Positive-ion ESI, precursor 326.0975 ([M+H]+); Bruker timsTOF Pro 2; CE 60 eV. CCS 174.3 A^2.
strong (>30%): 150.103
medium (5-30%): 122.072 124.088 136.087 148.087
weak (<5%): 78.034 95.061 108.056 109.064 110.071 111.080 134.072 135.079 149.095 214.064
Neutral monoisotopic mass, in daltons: 325.0896. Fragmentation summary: 214.064 C8H12N3O2S+; 148.087 C8H10N3+; 136.087 C7H10N3+; 108.056 C5H6N3+. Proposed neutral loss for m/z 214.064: C6H5FO. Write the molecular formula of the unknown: C14H16FN3O3S. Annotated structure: CC(Oc1ccc(F)cc1)c1nnc2n1CCS(=O)(=O)CC2.
